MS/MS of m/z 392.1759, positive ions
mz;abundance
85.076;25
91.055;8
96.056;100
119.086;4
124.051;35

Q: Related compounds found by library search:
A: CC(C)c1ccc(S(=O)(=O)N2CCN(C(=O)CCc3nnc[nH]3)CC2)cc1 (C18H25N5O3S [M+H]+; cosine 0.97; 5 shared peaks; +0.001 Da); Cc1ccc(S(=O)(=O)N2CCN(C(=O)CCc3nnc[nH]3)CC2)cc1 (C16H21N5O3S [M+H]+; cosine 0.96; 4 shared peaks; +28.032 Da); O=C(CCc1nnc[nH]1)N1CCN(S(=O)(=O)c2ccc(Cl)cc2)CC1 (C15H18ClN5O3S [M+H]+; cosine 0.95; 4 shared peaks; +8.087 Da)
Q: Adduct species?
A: [M+H]+
Q: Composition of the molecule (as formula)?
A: C18H25N5O3S
Q: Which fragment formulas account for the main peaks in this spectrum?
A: 124.051 C5H6N3O+; 96.056 C4H6N3+; 85.076 C4H9N2+
Q: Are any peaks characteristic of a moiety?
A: 91.055 = benzyl/tropylium
Q: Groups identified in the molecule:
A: amide, sulfonamide, benzene ring, piperazine
Q: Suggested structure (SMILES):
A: CCCc1ccc(S(=O)(=O)N2CCN(C(=O)CCc3nnc[nH]3)CC2)cc1
Q: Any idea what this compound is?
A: 1-[4-(4-propylbenzenesulfonyl)piperazin-1-yl]-3-(4H-1,2,4-triazol-3-yl)propan-1-one
Q: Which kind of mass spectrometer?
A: Bruker timsTOF Pro 2
Q: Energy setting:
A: 60 eV
Q: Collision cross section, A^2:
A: 192.5
